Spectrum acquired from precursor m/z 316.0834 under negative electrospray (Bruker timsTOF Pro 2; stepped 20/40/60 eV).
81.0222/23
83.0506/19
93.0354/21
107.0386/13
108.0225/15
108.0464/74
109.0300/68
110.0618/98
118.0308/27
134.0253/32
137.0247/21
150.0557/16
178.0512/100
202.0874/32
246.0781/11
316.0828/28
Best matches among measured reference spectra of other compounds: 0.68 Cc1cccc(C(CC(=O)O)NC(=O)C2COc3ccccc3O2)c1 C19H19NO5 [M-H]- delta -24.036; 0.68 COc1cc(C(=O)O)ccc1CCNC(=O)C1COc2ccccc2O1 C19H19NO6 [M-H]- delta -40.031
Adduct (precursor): [M-H]-
exact_mass_neutral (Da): 317.0899
Anyone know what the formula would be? C16H15NO6
Which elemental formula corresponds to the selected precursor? C16H14NO6-
Structure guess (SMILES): Cc1oc(CNC(=O)C2COc3ccccc3O2)cc1C(=O)O
